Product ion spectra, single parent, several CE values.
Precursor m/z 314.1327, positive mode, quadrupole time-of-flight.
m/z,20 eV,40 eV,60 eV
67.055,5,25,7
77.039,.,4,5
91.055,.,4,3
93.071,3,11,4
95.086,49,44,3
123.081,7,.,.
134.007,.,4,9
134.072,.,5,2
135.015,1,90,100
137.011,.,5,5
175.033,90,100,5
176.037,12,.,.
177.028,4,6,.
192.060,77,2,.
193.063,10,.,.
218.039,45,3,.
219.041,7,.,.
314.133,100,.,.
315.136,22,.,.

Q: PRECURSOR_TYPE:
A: [M+H]+
Q: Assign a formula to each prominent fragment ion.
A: 218.039 C10H8N3OS+; 192.060 C9H10N3S+; 175.033 C9H7N2S+; 95.086 C7H11+; 93.071 C7H9+; 67.055 C5H7+
Q: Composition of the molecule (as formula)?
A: C17H19N3OS
Q: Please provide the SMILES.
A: O=C(NCc1nc(-c2ccccn2)cs1)C(C1CC1)C1CC1
